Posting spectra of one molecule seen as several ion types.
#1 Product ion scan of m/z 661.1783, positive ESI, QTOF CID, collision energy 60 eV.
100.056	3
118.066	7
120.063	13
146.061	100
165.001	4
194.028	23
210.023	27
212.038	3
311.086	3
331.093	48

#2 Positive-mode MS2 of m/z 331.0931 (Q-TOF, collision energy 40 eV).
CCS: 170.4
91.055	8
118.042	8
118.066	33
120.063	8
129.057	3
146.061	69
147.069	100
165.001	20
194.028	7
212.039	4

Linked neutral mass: 330.0855 from 661.1783 as [2M+H]+; 330.0858 from 331.0931 as [M+H]+
FORMULA: C14H16F2N2O3S
FRAGMENTS: from the [M+H]+ precursor, 212.039 C9H10NO3S+, 129.057 C9H7N+, 120.063 C5H8F2N+, 118.042 C8H6O+, 91.055 C7H7+
SMILES: O=C1NCCc2ccc(S(=O)(=O)N(CC(F)F)C3CC3)cc21
